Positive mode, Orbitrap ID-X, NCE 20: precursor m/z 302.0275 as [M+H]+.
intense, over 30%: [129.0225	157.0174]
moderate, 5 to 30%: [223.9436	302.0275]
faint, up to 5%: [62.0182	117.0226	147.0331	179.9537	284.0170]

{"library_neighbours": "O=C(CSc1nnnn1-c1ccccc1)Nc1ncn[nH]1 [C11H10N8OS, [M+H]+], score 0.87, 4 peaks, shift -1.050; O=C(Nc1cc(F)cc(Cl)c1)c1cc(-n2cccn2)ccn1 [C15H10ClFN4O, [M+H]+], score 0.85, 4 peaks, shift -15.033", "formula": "C10H9ClFN5OS", "fragments": "157.0174 C4H5N4OS+; 117.0226 C2H5N4S+", "class": "Benzenoids > Benzene and substituted derivatives > Anilides", "groups": "amide; thioether; benzene ring; aryl fluoride; aryl chloride", "smiles": "Nc1nc(SCC(=O)Nc2ccc(F)c(Cl)c2)n[nH]1"}
